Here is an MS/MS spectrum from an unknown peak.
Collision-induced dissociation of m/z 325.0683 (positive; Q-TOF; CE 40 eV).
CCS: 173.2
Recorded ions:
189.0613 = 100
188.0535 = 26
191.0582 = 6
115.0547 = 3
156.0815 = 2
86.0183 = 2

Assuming [M+H]+, what neutral mass results? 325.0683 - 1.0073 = 324.0610 Da.
How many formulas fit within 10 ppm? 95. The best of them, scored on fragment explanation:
C7H13F4N4O4P -0.1 ppm, 100%
C12H10F2N6OS +1.7 ppm, 100%
C9H11F3N6O2S -1.9 ppm, 100%
C14H16N2O3S2 +2.4 ppm, 100%
C10H12F3N4O3P +3.4 ppm, 100%
Parsimony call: C14H16N2O3S2 (+2.4 ppm, RDBE 8) beats C7H13F4N4O4P, which covers the fragments equally but needs more heteroatom kinds.
Interpretation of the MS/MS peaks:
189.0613 C11H11NS+, loss of C3H6NO3S
188.0535 C11H10NS+, loss of C3H7NO3S
Suggested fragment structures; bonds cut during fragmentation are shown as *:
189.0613 *Cc1sc(-c2ccccc2)nc1C
188.0535 *Cc1sc(-c2ccccc2)nc1C
So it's Cc1nc(-c2ccccc2)sc1CS(=O)(=O)C(C)C(N)=O, which fits C14H16N2O3S2.
